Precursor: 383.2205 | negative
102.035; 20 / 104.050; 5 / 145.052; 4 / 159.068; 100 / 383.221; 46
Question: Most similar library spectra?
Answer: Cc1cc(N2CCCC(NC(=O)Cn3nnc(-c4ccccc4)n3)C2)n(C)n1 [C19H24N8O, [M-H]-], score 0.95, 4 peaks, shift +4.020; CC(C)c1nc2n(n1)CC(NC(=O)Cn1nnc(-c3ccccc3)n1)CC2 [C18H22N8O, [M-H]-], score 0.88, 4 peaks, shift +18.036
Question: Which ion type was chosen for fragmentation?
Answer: [M-H]-
Question: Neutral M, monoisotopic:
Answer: 384.2274
Question: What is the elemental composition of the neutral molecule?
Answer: C20H28N6O2
Question: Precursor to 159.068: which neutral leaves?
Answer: C12H20N2O2
Question: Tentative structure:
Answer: CC(NC(=O)Cn1nnc(-c2ccccc2)n1)C1(N2CCOCC2)CCCC1
Question: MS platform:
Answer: Bruker timsTOF Pro 2
Question: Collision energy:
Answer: 20 eV
Question: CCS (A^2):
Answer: 195.4
